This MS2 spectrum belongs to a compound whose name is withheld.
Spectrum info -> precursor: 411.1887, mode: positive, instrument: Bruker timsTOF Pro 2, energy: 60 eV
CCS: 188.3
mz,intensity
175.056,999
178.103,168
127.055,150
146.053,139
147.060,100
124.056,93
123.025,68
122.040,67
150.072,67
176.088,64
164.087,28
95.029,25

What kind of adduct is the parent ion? [M+H]+
Which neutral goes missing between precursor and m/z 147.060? C14H17FN2O2
MolecularFormula: C24H24F2N2O2
Q: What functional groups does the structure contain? amide, aniline nitrogen, benzene ring, pyrrolidine, furan, aryl fluoride
Give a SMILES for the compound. O=C(CCc1ccc(-c2ccccc2F)o1)NCC1CCN(c2ccc(F)cc2)C1
